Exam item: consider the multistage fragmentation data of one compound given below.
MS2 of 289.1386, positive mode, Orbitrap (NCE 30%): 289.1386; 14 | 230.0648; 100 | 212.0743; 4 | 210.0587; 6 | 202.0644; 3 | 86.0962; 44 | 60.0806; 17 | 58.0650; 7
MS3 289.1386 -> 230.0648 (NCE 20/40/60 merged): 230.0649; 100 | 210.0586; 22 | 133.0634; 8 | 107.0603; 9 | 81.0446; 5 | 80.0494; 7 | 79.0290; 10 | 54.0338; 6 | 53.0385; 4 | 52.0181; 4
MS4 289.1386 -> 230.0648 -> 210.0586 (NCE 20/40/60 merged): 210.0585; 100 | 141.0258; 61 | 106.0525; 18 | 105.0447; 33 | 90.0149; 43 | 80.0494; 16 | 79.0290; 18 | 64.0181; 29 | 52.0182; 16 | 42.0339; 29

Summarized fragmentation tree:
C11H16F3N6+ -(C3H9N)-> C8H7F3N5+ -(FH)-> C8H6F2N5+
1. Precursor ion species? [M+H]+
2. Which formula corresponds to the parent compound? C11H15F3N6
3. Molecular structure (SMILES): CCN(C)CCNc1ccc2nnc(C(F)(F)F)n2n1
